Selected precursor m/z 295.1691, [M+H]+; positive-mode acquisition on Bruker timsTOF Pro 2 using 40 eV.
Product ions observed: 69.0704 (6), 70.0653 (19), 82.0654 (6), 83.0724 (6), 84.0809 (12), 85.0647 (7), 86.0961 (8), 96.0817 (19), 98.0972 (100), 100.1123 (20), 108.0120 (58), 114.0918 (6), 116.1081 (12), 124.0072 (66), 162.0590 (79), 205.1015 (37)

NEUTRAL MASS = 294.1613
FRAGMENTS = 205.1015 C8H17N2O2S+, 162.0590 C6H12NO2S+, 108.0120 C2H6NO2S+, 100.1123 C6H14N+, 98.0972 C6H12N+
FORMULA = C12H26N2O4S
RDBE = 1
SMILES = CN(CC(C)(CO)CO)S(=O)(=O)N1CCCCCC1
